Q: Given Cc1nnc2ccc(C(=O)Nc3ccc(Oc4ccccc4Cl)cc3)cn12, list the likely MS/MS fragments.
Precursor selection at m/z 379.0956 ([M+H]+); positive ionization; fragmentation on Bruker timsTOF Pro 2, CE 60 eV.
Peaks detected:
x = [111.000,127.055,128.062,129.059,132.056,133.064,154.066,155.067,183.068,184.065,190.042,218.037]
intensity = [46,73,94,54,67,100,41,81,44,48,43,90]
label = ["C6H4Cl+","","","","C7H6N3+","","C11H8N+","","","","C11H9ClN+","C12H9ClNO+"]
CCS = 190.5
